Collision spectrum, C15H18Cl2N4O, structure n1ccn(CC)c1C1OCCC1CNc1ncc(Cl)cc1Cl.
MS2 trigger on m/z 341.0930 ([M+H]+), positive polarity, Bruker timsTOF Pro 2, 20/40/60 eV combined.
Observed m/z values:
# Large [> 30 %]
167.1182; 174.9827; 341.0933
# Medium [5–30 %]
121.0763; 136.0996; 137.1076; 145.9561; 149.1076
Ion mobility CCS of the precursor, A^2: 176.0
